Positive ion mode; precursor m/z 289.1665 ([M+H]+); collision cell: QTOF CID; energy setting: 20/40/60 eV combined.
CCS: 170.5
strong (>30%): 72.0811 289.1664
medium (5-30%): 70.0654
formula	C15H20N4O2
smiles	COc1cccc(C(=O)Nc2ccn(CCN(C)C)n2)c1
